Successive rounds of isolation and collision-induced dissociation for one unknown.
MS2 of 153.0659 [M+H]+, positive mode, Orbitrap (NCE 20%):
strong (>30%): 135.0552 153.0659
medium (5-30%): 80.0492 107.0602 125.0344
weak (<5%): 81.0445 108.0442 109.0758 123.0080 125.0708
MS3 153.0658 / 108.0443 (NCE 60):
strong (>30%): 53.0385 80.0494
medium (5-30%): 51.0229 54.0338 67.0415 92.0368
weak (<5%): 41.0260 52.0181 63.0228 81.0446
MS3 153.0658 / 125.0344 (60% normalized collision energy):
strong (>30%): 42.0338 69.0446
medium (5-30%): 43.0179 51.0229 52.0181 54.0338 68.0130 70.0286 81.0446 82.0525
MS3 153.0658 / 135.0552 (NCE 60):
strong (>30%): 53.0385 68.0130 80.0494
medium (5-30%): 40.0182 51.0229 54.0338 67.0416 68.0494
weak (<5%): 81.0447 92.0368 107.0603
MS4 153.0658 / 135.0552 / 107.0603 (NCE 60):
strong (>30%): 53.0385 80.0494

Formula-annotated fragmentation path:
C7H9N2O2+, minus CH3NO gives C6H6NO+
C7H9N2O2+, minus C2H4 gives C5H5N2O2+
C7H9N2O2+, minus H2O gives C7H7N2O+, minus CO gives C6H7N2+
Q: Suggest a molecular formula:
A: C7H8N2O2
Q: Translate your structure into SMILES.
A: n1cc(C(=O)O)c(C2CC2)[nH]1
